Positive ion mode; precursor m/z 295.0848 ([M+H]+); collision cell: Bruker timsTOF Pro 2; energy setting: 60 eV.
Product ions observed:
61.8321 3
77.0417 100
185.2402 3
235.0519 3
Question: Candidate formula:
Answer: C12H14N4O3S
Question: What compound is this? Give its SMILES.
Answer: O=S1(=O)CCN(c2noc(-c3ccccc3)n2)CCN1
Question: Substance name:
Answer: 5-(5-phenyl-1,2,4-oxadiazol-3-yl)-1lambda6,2,5-thiadiazepane-1,1-dione
